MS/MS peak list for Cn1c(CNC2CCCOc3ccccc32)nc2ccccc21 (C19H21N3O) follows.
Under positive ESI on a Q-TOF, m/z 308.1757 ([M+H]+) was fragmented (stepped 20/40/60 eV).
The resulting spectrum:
abundant (>30%) | 91.054 [C7H7+]; 145.077 [C9H9N2+]; 147.081 [C10H11O+]; 162.103 [C9H12N3+]
less abundant (5-30%) | 107.050 [C7H7O+]; 119.086 [C9H11+]; 132.058; 308.176 [C19H22N3O+]
low abundance (<5%) | 77.039 [C6H5+]; 79.054 [C6H7+]; 117.070 [C9H9+]; 129.070 [C10H9+]; 131.050 [C9H7O+]
Ion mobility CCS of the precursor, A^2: 165.8
